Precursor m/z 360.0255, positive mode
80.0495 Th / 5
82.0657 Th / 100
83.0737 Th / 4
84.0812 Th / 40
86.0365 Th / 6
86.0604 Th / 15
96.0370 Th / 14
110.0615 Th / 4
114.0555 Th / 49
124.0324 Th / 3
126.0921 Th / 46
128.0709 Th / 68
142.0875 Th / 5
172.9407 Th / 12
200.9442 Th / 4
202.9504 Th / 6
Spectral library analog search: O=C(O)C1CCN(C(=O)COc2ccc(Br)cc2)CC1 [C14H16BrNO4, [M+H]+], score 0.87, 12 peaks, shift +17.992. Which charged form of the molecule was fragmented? [M+H]+. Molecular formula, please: C14H15BrFNO4. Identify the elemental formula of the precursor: C14H16BrFNO4+. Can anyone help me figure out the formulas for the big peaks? 172.9407 C6H3BrF+; 128.0709 C6H10NO2+; 126.0921 C7H12NO+; 114.0555 C5H8NO2+; 96.0370 C6H5F+; 86.0604 C4H8NO+; 84.0812 C5H10N+; 82.0657 C5H8N+. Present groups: carboxylic acid, amide, benzene ring, piperidine, aryl fluoride, aryl bromide. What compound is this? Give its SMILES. O=C(O)C1CCN(C(=O)COc2ccc(Br)cc2F)CC1. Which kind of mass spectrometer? Bruker timsTOF Pro 2. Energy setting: 60 eV.
